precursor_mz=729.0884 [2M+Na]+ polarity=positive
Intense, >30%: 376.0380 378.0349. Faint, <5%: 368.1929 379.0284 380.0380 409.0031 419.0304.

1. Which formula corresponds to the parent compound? C16H16ClNO4S
2. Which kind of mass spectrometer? Bruker timsTOF Pro 2
3. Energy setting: 20 eV
4. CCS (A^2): 257.1
